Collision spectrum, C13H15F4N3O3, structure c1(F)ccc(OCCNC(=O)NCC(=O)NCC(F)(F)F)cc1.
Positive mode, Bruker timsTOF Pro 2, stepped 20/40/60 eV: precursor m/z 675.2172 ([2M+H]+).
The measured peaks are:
Strong: 156.0824, 213.1036, 338.1128
Medium: 101.0714, 127.0508, 155.0427, 157.0607
Weak: 148.0677, 157.0570, 158.0880
CCS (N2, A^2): 236.5
